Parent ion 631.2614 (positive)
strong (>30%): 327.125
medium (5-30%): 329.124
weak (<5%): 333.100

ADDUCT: [2M+Na]+
FORMULA: C15H20N4OS
PRECURSOR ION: C30H40N8NaO2S2+
INSTRUMENT: Bruker timsTOF Pro 2
COLLISION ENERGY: stepped 20/40/60 eV
CCS: 248.5
